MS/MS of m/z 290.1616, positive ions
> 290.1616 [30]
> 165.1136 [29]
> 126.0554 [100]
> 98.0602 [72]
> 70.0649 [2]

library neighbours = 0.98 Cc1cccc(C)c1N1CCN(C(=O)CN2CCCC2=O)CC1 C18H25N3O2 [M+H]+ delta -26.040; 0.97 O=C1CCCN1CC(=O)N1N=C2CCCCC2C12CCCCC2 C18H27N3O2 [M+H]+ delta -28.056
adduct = [M+H]+
formula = C14H19N5O2
precursor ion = C14H20N5O2+
fragments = 165.1136 C8H13N4+, 126.0554 C6H8NO2+, 98.0602 C5H8NO+
smiles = O=C(CN1CCCC1=O)N1CCN(c2ncccn2)CC1
name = 1-{2-oxo-2-[4-(pyrimidin-2-yl)piperazin-1-yl]ethyl}pyrrolidin-2-one
instrument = Bruker timsTOF Pro 2
collision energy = 20 eV
ccs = 158.1
